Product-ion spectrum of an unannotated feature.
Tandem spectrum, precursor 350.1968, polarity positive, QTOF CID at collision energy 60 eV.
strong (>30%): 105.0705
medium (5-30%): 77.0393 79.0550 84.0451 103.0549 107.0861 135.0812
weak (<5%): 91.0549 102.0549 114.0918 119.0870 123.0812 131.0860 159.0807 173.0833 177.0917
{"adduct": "[M+H]+", "formula": "C19H27NO5", "smiles": "Cc1cccc(OCCC(=O)N(CCC(=O)O)C2CCOCC2)c1C"}
